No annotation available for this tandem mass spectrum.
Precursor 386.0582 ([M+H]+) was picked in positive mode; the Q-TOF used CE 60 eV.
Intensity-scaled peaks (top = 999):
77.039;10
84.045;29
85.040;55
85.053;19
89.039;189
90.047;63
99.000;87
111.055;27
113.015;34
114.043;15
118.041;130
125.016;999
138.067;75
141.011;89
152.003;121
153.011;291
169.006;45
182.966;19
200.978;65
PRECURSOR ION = C15H17ClN3O5S+
FORMULA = C15H16ClN3O5S
GROUPS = sulfonamide, benzene ring, morpholine, aryl chloride
SMILES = N1(S(=O)(=O)c2cc(Cl)cc3c2OCC3)CCOC(c2nnc(C)o2)C1
